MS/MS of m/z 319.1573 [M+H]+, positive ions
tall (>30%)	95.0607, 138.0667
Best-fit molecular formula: C16H19FN4O2. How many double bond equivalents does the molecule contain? 9. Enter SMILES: Cn1ccnc1CNC(=O)N1CCOC(c2cccc(F)c2)C1. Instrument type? Bruker timsTOF Pro 2. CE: 40 eV. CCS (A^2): 175.9.
